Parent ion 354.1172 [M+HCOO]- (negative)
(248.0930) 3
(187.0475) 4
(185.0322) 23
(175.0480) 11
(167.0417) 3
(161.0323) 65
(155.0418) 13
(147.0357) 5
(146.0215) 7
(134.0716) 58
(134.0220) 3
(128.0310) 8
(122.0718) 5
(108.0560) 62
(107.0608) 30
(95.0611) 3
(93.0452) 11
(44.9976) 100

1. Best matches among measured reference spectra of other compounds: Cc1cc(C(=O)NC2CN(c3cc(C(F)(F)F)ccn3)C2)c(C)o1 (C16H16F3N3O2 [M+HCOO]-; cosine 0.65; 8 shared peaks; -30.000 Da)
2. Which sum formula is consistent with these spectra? C14H14F3N5
3. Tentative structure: Cc1cc(NC2CN(c3cc(C(F)(F)F)ccn3)C2)ncn1
4. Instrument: Orbitrap ID-X
5. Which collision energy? NCE 60%
